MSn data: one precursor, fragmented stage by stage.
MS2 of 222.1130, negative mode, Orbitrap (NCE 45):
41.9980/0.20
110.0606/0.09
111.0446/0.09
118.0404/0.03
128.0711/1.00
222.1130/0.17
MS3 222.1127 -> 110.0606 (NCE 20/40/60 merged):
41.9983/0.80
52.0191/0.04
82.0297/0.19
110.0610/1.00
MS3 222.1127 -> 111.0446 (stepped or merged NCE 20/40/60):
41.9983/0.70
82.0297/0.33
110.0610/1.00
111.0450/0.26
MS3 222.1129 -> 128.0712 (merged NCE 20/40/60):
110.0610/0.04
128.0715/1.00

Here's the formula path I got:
C12H16NO3- -(C6H8O2)-> C6H8NO-
C12H16NO3- -(C6H9NO)-> C6H7O2-
C12H16NO3- -(C6H6O)-> C6H10NO2-
ADDUCT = [M-H]-
FORMULA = C12H17NO3
SMILES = C1C=CCC1C(=O)NC1CCC(C(=O)O)C1
